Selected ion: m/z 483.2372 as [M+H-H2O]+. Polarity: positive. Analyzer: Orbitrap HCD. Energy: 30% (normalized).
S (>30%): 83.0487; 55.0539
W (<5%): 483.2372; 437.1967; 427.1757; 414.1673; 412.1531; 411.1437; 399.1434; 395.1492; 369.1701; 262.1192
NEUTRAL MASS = 500.2410
PRECURSOR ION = C28H35O7+
FRAGMENTS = 414.1673 C23H26O7+; 395.1492 C23H23O6+; 83.0487 C5H7O+; 55.0539 C4H7+
FORMULA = C28H36O8
RDBE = 11
CLASS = Phenylpropanoids and polyketides > Tannins
NP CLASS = Shikimates and Phenylpropanoids > Lignans
GROUPS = ester; alcohol; methoxy; benzene ring
SMILES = CC=C(C)C(=O)Oc1c(OC)c(OC)cc2c1-c1c(cc(OC)c(OC)c1OC)CC(C)(O)C(C)C2
MAIN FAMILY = Schisandraceae
